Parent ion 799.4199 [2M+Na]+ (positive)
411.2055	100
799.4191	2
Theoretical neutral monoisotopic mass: 388.2151. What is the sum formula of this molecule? C25H28N2O2. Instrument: Bruker timsTOF Pro 2. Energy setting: 20/40/60 eV combined. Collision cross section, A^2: 272.7.
